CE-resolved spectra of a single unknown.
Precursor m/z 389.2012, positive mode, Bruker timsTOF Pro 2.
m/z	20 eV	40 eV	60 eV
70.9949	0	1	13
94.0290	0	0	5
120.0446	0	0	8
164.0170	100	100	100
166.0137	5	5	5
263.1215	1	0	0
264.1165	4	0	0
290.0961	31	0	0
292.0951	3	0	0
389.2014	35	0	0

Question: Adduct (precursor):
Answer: [M+H]+
Question: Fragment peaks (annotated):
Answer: 290.0961 C14H16N3O2S+, 164.0170 C8H6NOS+
Question: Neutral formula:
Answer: C20H28N4O2S
Question: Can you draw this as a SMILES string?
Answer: O=C(NC1CCCCC1)NC1CCN(Cc2cnc(-c3ccco3)s2)CC1
Question: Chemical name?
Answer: 3-cyclohexyl-1-(1-{[2-(furan-2-yl)-1,3-thiazol-5-yl]methyl}piperidin-4-yl)urea
